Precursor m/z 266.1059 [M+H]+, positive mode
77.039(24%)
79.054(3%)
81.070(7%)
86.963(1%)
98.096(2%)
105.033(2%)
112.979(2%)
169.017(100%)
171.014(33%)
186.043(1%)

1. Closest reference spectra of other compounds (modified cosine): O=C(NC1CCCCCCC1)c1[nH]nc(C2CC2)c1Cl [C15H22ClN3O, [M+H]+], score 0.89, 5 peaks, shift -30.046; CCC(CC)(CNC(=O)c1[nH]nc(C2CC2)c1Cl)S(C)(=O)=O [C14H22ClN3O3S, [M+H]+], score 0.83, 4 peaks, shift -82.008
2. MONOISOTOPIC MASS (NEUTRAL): 265.0982
3. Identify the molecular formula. C13H16ClN3O
4. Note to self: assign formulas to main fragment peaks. 169.017 C7H6ClN2O+; 81.070 C6H9+; 79.054 C6H7+; 77.039 C6H5+
5. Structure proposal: C1CC2CC1N(C(=O)c1[nH]nc(C3CC3)c1Cl)C2
6. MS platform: Bruker timsTOF Pro 2
7. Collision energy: 40 eV
8. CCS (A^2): 157.9
